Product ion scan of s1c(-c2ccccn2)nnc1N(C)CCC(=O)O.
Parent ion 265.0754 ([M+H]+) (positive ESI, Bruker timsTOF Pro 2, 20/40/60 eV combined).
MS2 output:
strong (>30%): 104.0373 162.0127 [C7H4N3S+] 193.0553 [C8H9N4S+] 205.0554 [C9H9N4S+] 247.0655 [C11H11N4OS+] 265.0762 [C11H13N4O2S+]
medium (5-30%): 78.0342 [C5H4N+] 105.0450 132.0565
weak (<5%): 77.0262 [C5H3N+] 124.0220
